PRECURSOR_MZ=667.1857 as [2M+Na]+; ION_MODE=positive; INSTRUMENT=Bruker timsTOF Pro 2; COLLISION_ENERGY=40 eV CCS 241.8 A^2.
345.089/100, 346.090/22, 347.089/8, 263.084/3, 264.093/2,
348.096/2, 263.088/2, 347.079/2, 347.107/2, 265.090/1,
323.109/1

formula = C15H18N2O4S
